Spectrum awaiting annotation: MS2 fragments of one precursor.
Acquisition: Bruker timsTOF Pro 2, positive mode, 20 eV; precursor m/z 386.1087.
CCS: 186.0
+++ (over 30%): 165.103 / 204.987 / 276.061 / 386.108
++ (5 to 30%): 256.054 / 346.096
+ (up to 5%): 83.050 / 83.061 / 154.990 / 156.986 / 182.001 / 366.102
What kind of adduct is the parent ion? [M+H]+
Composition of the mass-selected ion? C17H19ClF2N3O3+
Formula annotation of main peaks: 346.096 C17H17ClN3O3+; 276.061 C12H13ClF2NO2+; 204.987 C8H4ClF2O2+
What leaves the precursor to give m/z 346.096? F2H2
Provide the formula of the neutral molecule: C17H18ClF2N3O3
Rings/DBs: 9
Can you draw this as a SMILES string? CC(C)C(NC(=O)c1cc(Cl)ccc1OC(F)F)c1nc(C2CC2)no1
